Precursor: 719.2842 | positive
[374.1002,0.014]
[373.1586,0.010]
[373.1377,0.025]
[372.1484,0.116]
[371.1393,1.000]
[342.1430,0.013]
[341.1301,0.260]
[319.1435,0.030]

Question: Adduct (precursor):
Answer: [2M+Na]+
Question: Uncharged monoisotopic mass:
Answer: 348.1485
Question: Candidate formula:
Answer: C18H21FN2O4
Question: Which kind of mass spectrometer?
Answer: Bruker timsTOF Pro 2
Question: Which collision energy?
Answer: 40 eV
Question: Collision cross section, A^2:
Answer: 250.9
